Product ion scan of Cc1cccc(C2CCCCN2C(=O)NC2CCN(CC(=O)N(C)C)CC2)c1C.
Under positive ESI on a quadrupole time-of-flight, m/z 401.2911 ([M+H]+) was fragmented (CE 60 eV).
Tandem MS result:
216.1395  9 C14H18NO+; 198.1286  7 C14H16N+; 188.1437  6 C13H18N+; 183.1052  5 C13H13N+; 173.1312  5 C13H17+; 158.1094  5 C12H14+; 156.0937  4 C12H12+; 145.1017  16 C11H13+; 143.0861  5 C11H11+; 139.0872  100 C7H11N2O+; 133.0654  89; 131.0857  4 C10H11+; 119.0859  62 C9H11+; 105.0702  41 C8H9+; 103.0546  4 C8H7+; 96.0809  11 C6H10N+; 91.0542  6 C7H7+; 79.0544  6 C6H7+; 77.0387  5 C6H5+; 70.0653  7 C4H8N+
Ion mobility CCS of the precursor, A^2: 203.1
